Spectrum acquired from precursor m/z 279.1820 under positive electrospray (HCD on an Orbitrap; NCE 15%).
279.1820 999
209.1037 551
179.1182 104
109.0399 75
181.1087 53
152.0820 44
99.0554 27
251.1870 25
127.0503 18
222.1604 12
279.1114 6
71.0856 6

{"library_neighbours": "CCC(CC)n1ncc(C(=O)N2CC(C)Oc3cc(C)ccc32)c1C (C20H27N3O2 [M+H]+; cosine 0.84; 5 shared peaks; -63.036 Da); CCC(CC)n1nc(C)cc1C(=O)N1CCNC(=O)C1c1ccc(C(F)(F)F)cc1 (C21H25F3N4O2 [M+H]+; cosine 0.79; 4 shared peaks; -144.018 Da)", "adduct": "[M+H]+", "formula": "C14H22N4O2", "groups": "amide; lactam; piperazine; pyrazole", "smiles": "CCC(CC)n1ncc(C(=O)N2CCNC(=O)C2)c1C"}
